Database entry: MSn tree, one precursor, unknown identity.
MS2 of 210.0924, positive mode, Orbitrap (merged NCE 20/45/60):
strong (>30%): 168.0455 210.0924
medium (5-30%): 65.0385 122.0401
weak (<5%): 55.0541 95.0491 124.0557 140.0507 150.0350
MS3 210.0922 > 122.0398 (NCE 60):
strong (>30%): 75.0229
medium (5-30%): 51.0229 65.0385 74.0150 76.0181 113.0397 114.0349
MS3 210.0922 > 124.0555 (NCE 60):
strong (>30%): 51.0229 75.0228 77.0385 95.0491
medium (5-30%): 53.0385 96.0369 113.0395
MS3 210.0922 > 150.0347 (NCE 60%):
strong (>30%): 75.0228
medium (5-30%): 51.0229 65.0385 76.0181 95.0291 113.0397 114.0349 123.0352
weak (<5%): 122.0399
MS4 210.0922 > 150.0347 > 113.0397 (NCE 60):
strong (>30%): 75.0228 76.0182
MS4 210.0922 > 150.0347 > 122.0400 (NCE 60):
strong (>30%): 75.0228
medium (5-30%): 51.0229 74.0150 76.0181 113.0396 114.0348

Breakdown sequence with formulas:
C11H13FNO2+ -(C4H8O2)-> C7H5FN+
C11H13FNO2+ -(C4H6O2)-> C7H7FN+
C11H13FNO2+ -(C3H8O)-> C8H5FNO+ -(CO)-> C7H5FN+
Adduct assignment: [M+H]+
Give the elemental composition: C11H12FNO2
Annotation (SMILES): O=C(O)c1ccc(F)c(N2CCCC2)c1
